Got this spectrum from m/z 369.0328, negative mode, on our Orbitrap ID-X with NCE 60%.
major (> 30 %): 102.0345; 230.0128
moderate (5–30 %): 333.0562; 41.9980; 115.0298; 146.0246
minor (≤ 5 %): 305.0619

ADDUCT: [M+Cl]-
FORMULA: C18H11ClN4O
SMILES: N#Cc1ccc(C(=O)Nc2cnc(-c3cccc(Cl)c3)nc2)cc1
